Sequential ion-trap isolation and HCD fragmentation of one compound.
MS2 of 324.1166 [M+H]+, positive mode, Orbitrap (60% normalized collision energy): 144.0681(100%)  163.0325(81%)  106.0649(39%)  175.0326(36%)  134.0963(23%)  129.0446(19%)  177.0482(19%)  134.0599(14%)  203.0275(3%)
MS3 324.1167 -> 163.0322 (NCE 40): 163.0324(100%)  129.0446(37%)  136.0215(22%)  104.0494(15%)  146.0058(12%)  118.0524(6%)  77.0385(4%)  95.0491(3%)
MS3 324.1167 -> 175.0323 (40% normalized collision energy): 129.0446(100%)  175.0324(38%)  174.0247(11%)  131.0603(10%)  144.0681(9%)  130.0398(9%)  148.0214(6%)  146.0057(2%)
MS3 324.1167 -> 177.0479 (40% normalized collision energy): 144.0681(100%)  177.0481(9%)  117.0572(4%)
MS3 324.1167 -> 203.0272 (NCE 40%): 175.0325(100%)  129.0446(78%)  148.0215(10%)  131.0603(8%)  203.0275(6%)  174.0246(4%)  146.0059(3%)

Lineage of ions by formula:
C18H18N3OS+ -(C10H11NO)-> C8H7N2S+
C18H18N3OS+ -(C9H11NO)-> C9H7N2S+
C18H18N3OS+ -(C9H9NO)-> C9H9N2S+
C18H18N3OS+ -(C8H11N)-> C10H7N2OS+
{"formula": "C18H17N3OS", "smiles": "CCc1ccc(NC(=O)CSc2ncnc3ccccc23)cc1"}
